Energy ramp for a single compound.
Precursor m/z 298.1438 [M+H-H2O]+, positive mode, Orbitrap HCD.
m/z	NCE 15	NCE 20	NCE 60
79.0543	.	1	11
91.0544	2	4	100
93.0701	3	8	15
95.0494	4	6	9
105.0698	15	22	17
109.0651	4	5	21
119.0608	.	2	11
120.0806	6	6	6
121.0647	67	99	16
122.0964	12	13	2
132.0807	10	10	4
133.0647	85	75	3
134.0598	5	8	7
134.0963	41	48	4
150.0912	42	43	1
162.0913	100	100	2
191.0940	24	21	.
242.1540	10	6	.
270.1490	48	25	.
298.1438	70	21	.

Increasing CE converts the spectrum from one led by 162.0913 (C10H12NO+) to one led by 91.0544 (C7H7+).
Formula: C18H21NO4
Smiles: Cc1ccccc1OCC(=O)NCC(O)(c1ccco1)C1CC1
